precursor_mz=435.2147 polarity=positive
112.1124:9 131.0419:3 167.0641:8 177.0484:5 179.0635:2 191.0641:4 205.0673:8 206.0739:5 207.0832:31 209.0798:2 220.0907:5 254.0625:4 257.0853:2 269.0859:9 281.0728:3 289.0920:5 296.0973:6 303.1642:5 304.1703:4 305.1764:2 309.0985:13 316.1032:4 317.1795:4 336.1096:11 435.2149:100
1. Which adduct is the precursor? [M+H]+
2. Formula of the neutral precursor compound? C21H28F2N6S
3. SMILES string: Cc1sc2nc(CN3CCC(C)CC3)nc(N(C)Cc3nccn3C(F)F)c2c1C
4. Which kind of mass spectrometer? Bruker timsTOF Pro 2
5. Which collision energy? 20/40/60 eV combined
6. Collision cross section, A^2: 197.4
